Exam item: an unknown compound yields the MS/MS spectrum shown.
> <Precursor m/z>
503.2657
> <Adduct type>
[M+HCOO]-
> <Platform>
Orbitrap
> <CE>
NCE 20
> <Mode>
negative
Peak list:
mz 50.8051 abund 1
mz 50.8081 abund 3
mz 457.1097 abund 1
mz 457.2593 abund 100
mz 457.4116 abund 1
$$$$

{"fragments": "457.2593 C27H37O6-", "formula": "C27H38O6", "class": "Lipids and lipid-like molecules / Prenol lipids", "smiles": "CC(CCC(=O)O)C1CC(=O)C2(C)C3=C(C(=O)CC12C)C1(C)CCC(=O)C(C)(C)C1CC3O", "name": "lucidenic acid A", "main_family": "Ganodermataceae"}
